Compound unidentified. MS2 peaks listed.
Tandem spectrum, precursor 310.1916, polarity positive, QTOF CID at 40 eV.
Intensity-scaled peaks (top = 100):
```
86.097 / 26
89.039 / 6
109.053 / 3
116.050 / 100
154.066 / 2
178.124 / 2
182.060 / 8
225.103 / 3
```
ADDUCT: [M+H]+
NEUTRAL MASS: 309.1841
PRECURSOR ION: C19H24N3O+
FRAGMENTS: 225.103 C14H13N2O+; 116.050 C8H6N+; 89.039 C7H5+; 86.097 C5H12N+
NEUTRAL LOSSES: C5H11N (piperidine) to 225.103
FORMULA: C19H23N3O
RDBE: 10
GROUPS: secondary amine, tertiary amine, nitrile, benzene ring, piperidine, furan
SMILES: N(Cc1cccc(C#N)c1)CC(c1ccco1)N1CCCCC1
